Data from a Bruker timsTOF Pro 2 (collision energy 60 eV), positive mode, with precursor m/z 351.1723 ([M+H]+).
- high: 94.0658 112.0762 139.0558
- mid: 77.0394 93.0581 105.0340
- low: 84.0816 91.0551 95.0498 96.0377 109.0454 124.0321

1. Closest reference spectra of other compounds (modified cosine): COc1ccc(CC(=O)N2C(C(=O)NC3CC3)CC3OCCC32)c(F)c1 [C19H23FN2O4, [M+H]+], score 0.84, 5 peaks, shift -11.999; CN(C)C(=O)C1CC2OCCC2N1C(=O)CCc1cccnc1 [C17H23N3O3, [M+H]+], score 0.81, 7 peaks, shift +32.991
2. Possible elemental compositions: C18H23FN2O4 (+2.4 ppm), C19H24F2N2S (+6.3 ppm), C11H20F2N8O3 (+6.8 ppm), C16H23ClN6O (+8.1 ppm), C23H23FO2 (-9.1 ppm); 55 CHNOPSFCl formulas within 10 ppm
3. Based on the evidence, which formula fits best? C18H23FN2O4
4. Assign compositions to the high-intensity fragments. 139.0558 C8H8FO+, 112.0762 C6H10NO+, 105.0340 C7H5O+, 96.0377 C6H5F+, 84.0816 C5H10N+
5. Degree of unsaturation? 8
6. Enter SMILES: COc1ccc(CC(=O)N2C(C(=O)N(C)C)CC3OCCC32)cc1F
